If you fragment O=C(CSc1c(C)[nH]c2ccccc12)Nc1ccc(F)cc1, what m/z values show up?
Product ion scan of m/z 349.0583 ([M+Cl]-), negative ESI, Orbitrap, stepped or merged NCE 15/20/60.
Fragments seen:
110.041 42
130.065 137
142.065 47
160.022 21
161.030 600
184.023 23
279.093 57
313.082 999
